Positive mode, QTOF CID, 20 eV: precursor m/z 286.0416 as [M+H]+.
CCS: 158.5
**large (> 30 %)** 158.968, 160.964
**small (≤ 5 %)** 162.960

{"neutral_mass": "285.0339", "candidate_formulas": "C11H12ClN3O2S (+1.6 ppm), C6H7ClF3N7O (-3.3 ppm), C10H17Cl2NO2S (-4.8 ppm), C9H8F5N3S (-5.6 ppm); 43 CHNOPSFCl formulas within 10 ppm", "formula": "C11H12ClN3O2S", "fragments": "158.968 C6H4ClOS+", "groups": "amide; thiophene; aryl chloride", "smiles": "Cc1noc(CN(C)C(=O)c2scc(C)c2Cl)n1", "name": "3-chloro-N,4-dimethyl-N-[(3-methyl-1,2,4-oxadiazol-5-yl)methyl]thiophene-2-carboxamide"}
